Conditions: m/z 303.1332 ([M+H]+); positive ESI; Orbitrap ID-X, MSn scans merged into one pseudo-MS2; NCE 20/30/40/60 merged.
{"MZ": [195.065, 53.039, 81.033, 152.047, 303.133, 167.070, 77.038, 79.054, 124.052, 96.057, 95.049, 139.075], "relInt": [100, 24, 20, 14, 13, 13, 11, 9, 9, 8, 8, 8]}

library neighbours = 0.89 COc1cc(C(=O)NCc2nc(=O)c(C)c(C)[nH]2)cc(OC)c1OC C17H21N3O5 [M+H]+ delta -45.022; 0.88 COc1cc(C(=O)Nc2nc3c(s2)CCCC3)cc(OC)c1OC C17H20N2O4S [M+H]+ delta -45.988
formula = C16H18N2O4
precursor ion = C16H19N2O4+
fragments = 195.065 C10H11O4+; 167.070 C9H11O3+; 152.047 C8H8O3+; 139.075 C8H11O2+; 124.052 C7H8O2+; 77.038 C6H5+
smiles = COc1cc(C(=O)NCc2ccccn2)cc(OC)c1OC
name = 3,4,5-trimethoxy-N-(pyridin-2-ylmethyl)benzamide
